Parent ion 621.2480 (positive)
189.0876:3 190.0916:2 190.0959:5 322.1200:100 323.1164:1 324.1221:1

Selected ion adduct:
[2M+Na]+
Predicted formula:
C13H21N3O3S
What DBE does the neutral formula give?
5
Groups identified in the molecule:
amide, sulfone, pyrazole
Can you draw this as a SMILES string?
CCCc1cc(NC(=O)CS(=O)(=O)C2CCCC2)n[nH]1
Instrument:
Bruker timsTOF Pro 2
Energy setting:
40 eV
CCS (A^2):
240.6
